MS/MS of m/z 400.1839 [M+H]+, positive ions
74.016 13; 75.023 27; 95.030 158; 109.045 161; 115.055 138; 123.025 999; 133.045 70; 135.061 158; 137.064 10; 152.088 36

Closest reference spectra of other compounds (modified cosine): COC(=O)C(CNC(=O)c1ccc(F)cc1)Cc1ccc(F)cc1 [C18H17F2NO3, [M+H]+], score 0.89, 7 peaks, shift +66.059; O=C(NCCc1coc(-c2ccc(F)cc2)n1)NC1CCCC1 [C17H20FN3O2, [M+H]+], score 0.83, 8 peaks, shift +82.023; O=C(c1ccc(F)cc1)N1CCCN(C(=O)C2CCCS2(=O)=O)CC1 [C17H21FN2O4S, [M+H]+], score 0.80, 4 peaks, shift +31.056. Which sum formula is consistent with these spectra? C22H23F2N3O2. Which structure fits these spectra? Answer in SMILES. c1c(F)cccc1C1CC1NC(=O)NC1CCN(C(=O)c2ccccc2F)CC1. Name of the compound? 1-[1-(2-fluorobenzoyl)piperidin-4-yl]-3-[2-(3-fluorophenyl)cyclopropyl]urea. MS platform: Bruker timsTOF Pro 2. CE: 60 eV. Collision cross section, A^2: 192.4.
